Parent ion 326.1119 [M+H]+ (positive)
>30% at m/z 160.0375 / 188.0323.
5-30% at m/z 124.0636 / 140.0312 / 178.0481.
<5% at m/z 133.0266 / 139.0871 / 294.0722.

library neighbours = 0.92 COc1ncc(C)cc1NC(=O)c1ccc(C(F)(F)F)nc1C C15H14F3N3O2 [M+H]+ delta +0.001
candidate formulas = C12H16ClN7O2 (-2.4 ppm), C15H14F3N3O2 (+2.5 ppm), C13H25ClNO2PS (+4.3 ppm); 60 CHNOPSFCl formulas within 10 ppm
formula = C15H14F3N3O2
rdbe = 9
smiles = c1(OC)ncc(C)cc1NC(=O)c1cc(C(F)(F)F)cnc1C
instrument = Bruker timsTOF Pro 2
collision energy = 40 eV
ccs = 179.4
